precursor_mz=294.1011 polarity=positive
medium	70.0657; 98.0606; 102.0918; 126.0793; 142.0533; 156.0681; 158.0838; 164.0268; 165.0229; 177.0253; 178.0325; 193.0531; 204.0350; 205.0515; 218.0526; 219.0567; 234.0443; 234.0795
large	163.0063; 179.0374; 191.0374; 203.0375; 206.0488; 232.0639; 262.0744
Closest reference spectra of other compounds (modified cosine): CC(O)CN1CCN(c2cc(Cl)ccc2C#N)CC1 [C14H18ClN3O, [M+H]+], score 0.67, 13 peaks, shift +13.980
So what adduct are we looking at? [M+H]+
Q: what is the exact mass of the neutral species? 293.0931
Which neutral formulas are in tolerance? C14H16ClN3O2 (+2.5 ppm), C9H16FN5O3S (-6.7 ppm), C7H10F3N9O (-7.6 ppm); 38 CHNOPSFCl formulas within 10 ppm
What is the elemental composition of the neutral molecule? C14H16ClN3O2
Peak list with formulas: 262.0744 C13H13ClN3O+; 234.0443 C11H9ClN3O+; 232.0639 C12H11ClN3+; 206.0488 C10H9ClN3+; 203.0375 C11H8ClN2+; 191.0374 C10H8ClN2+; 179.0374 C9H8ClN2+; 163.0063 C8H4ClN2+
Equivalents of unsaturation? 8
Proposed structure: COCCN1CCN(c2cc(Cl)ccc2C#N)CC1=O
Instrument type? Bruker timsTOF Pro 2
CE: 40 eV
CCS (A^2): 163.9
